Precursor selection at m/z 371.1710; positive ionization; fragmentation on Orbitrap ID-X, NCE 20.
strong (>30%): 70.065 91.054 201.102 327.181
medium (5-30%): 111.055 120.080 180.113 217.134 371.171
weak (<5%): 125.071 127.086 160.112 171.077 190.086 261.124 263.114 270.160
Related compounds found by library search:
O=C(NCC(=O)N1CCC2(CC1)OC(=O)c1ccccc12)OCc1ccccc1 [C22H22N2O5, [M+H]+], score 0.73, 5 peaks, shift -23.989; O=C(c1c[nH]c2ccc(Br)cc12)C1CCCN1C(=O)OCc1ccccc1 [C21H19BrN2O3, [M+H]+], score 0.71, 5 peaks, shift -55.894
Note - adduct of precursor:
[M+H]+
Possible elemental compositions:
C19H22N4O4 (-1.0 ppm), C16H31FO4S2 (-2.9 ppm), C12H19FN10O3 (+3.1 ppm); 39 CHNOPSFCl formulas within 5 ppm
What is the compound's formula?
C19H22N4O4
Interpreted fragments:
327.181 C18H23N4O2+; 217.134 C13H17N2O+; 201.102 C12H13N2O+; 180.113 C9H14N3O+; 120.080 C8H10N+; 111.055 C5H7N2O+; 91.054 C7H7+; 70.065 C4H8N+
How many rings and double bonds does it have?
11
Which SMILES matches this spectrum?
Cc1nccc(OC2CCN(C(=O)CNC(=O)OCc3ccccc3)C2)n1
